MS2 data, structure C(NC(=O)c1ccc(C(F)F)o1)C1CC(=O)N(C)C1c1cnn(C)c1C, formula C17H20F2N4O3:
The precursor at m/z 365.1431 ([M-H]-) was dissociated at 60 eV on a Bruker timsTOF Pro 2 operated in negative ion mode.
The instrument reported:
high (> 30 %)	77.004 / 97.010
mid (5–30 %)	69.014 / 117.013 / 117.017
